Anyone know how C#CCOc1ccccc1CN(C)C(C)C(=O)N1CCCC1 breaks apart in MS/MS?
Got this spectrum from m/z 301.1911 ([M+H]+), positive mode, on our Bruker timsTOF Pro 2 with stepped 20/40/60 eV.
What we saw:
m/z: 115.0546; Int: 100 C9H7+
m/z: 117.0704; Int: 73 C9H9+
m/z: 202.1231; Int: 61 C13H16NO+
m/z: 91.0546; Int: 56 C7H7+
m/z: 145.0653; Int: 47 C10H9O+
m/z: 301.1913; Int: 32 C18H25N2O2+
m/z: 127.0547; Int: 16 C10H7+
m/z: 84.0810; Int: 3 C5H10N+
m/z: 77.0388; Int: 3 C6H5+
m/z: 144.0573; Int: 2 C10H8O+
CCS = 170.0
